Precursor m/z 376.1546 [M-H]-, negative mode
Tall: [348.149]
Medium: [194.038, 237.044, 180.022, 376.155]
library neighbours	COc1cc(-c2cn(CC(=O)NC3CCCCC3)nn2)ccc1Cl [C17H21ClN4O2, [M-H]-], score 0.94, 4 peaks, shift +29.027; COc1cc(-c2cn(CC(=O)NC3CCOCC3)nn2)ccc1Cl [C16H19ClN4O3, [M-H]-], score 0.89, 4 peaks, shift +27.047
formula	C18H24ClN5O2
precursor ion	C18H23ClN5O2-
smiles	CCN1CCC(NC(=O)Cn2cc(-c3ccc(Cl)c(OC)c3)nn2)CC1
instrument	Bruker timsTOF Pro 2
collision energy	20 eV
ccs	200.7
